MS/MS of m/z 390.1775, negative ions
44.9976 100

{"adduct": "[M+HCOO]-", "formula": "C17H23N5O3", "name": "1-[(FURAN-2-YL)METHYL]-3-[1-(3-PROPOXYPYRAZIN-2-YL)PYRROLIDIN-3-YL]UREA", "smiles": "CCCOc1nccnc1N1CCC(NC(=O)NCc2ccco2)C1", "instrument": "Orbitrap ID-X", "collision_energy": "NCE 15"}
